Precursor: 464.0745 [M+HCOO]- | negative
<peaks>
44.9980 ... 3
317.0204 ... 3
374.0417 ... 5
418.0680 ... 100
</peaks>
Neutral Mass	419.0763
Candidate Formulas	C16H16F3N3O5S (0.0 ppm), C11H15Cl2F4N9 (-0.1 ppm), C14H18F5N3O2S2 (+0.6 ppm); 123 CHNOPSFCl formulas within 5 ppm
Formula	C16H16F3N3O5S
Smiles	CC(O)CNC(=O)c1ncc(S(=O)(=O)c2ccc(OC(F)(F)F)cc2)cc1N
Instrument	Orbitrap ID-X
Collision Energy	NCE 20
